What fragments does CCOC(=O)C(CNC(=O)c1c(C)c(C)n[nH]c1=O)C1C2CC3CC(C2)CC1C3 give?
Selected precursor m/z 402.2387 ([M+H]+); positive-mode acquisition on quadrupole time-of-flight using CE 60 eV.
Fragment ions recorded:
77.039 6
79.055 12 C6H7+
81.071 12 C6H9+
91.055 21
93.070 6 C7H9+
95.050 14 C6H7O+
95.086 7 C7H11+
105.071 18 C8H9+
119.086 17 C9H11+
129.071 7
133.102 21 C10H13+
143.086 6 C11H11+
151.051 100 C7H7N2O2+
161.133 27 C12H17+
171.117 8 C13H15+
189.128 13 C13H17O+
